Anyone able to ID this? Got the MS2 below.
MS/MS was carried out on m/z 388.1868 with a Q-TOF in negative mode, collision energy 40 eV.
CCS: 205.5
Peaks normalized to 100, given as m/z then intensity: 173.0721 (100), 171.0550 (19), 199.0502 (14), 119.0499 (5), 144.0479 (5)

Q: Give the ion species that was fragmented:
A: [M+HCOO]-
Q: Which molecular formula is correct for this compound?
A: C19H25N3O3
Q: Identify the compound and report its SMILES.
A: c1cccc(-c2nc(CNC(=O)NC3CC(C)(C)OC3(C)C)co2)c1
